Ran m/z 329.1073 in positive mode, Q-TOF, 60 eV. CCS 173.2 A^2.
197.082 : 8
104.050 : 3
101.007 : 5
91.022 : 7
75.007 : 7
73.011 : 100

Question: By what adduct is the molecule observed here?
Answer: [M+H]+
Question: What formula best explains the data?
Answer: C16H16N4O2S
Question: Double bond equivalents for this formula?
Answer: 11
Question: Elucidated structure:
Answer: COC(=O)CC(C)Sc1ccc2nnc(-c3ccccc3)n2n1
